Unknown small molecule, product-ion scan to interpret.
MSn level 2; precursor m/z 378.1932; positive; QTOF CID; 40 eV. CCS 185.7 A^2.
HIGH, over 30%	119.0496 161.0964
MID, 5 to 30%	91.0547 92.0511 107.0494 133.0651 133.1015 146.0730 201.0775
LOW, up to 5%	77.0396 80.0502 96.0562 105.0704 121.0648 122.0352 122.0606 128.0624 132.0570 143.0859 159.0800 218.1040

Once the [M+H]+ adduct is accounted for, M = 378.1932 - 1.0073 = 377.1859 Da.
Of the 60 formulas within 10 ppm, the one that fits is C21H23N5O2 (+2.0 ppm, RDBE 13).
How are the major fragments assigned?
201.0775 C10H9N4O+, loss of C11H15NO
161.0964 C11H13O+, loss of C10H11N5O
133.0651 C9H9O+, loss of C12H15N5O
119.0496 C8H7O+, loss of C13H17N5O
107.0494 C7H7O+, loss of C14H17N5O
92.0511 C6H6N+, loss of C15H18N4O2
91.0547 C7H7+, loss of C14H17N5O2; benzyl/tropylium
Annotated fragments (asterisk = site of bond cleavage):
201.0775 *C(=O)Nc1ccn(Cc2ccncc2)n1
161.0964 *C1CC(C)(C)Oc2ccccc21
133.0651 *c1ccccc1OC(*)(C)C
92.0511 *Cc1ccncc1
Pretty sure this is CC1(C)CC(NC(=O)Nc2ccn(Cc3ccncc3)n2)c2ccccc2O1 - formula checks out as C21H23N5O2.
